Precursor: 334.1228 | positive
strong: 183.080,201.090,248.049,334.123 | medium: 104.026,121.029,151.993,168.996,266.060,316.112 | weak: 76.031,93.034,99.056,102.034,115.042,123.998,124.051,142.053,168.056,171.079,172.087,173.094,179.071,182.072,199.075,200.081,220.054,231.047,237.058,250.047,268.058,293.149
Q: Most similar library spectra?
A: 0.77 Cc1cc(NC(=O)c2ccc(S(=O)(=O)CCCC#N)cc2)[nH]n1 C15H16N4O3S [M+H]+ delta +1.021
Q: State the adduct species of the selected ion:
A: [M+H]+
Q: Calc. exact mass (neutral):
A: 333.1147
Q: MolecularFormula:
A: C16H19N3O3S
Q: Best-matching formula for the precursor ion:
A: C16H20N3O3S+
Q: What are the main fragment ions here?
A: 316.112 C16H18N3O2S+, 266.060 C11H12N3O3S+, 248.049 C11H10N3O2S+, 220.054 C10H10N3OS+, 168.996 C7H5O3S+, 168.056 C10H6N3+, 104.026 C5H2N3+, 76.031 C6H4+
Q: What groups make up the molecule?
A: amide, sulfone, benzene ring, pyrazole
Q: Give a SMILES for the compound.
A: Cc1cc(NC(=O)c2ccc(S(=O)(=O)C3CCCC3)cc2)[nH]n1
Q: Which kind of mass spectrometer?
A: Bruker timsTOF Pro 2
Q: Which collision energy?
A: 20/40/60 eV combined
Q: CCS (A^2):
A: 190.1
